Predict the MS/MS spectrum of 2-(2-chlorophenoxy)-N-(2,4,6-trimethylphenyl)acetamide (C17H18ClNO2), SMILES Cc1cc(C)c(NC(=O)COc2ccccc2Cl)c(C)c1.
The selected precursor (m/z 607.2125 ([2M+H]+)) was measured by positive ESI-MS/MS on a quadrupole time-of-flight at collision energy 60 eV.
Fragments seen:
mass=134.0969;height=100
mass=141.0099;height=17
mass=148.1123;height=38
mass=176.1079;height=20
